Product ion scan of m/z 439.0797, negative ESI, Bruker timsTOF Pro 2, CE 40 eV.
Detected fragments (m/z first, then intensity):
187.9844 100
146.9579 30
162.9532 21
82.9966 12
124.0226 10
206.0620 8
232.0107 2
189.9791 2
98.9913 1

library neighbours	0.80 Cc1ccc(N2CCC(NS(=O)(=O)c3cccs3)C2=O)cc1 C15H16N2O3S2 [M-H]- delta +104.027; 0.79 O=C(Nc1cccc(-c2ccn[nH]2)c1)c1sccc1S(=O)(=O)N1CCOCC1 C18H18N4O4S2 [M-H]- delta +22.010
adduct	[M-H]-
neutral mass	440.0864
formula	C22H20N2O4S2
fragments	206.0620 C14H8NO-, 187.9844 C6H6NO2S2-, 146.9579 C4H3O2S2-, 82.9966 C4H3S-
smiles	O=C(Nc1ccc2c(c1)Cc1ccccc1-2)c1sccc1S(=O)(=O)N1CCOCC1
